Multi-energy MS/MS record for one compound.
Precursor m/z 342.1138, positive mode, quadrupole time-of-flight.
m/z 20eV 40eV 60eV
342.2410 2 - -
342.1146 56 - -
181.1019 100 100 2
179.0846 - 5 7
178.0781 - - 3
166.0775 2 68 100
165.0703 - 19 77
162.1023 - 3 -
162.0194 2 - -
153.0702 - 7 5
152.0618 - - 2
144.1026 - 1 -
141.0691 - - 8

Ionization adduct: [M+Na]+
Which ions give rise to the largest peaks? 166.0775 C13H10+, 165.0703 C13H9+
Based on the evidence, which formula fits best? C17H21NO3S
Proposed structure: c1(C)ccc(C(NS(=O)(=O)CCOC)c2ccccc2)cc1
